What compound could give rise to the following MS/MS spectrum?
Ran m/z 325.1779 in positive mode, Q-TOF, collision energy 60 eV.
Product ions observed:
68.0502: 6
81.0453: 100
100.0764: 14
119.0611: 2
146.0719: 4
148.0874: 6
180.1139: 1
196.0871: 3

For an [M+H]+ ion, the uncharged species has mass 325.1779 - 1.0073 = 324.1706 Da.
Mass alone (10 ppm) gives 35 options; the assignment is C17H20N6O, error +2.4 ppm, RDBE 11.
Sub-formulas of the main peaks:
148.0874 C8H10N3+, loss of C9H11N3O
146.0719 C8H8N3+, loss of C9H13N3O
100.0764 C5H10NO+, loss of C12H11N5
81.0453 C4H5N2+, loss of C13H16N4O
68.0502 C4H6N+, loss of C13H15N5O
Substructure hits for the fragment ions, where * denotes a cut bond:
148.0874 *C1CC(*)N(Cc2ccn[nH]2)C1
146.0719 *c1nc(-c2cccnc2)c[nH]1
100.0764 *C1CC(OC)CN1*
81.0453 *Cc1ccn[nH]1
Annotation: COC1CC(c2nc(-c3cccnc3)c[nH]2)N(Cc2ccn[nH]2)C1, C17H20N6O
